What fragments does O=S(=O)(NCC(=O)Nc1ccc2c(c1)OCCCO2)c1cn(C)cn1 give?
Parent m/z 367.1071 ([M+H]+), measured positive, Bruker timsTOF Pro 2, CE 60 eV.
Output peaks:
strong (>30%): 82.053 [C4H6N2+] 83.060 [C4H7N2+] 81.045 [C4H5N2+]
medium (5-30%): 145.007 [C4H5N2O2S+] 174.034 147.023 109.052
weak (<5%): 146.015 [C4H6N2O2S+] 165.079 107.061 80.050 [C5H6N+] 135.056 [C7H7N2O+] 166.086 [C9H12NO2+] 136.041 [C7H6NO2+] 108.045 [C6H6NO+] 164.071 [C9H10NO2+]
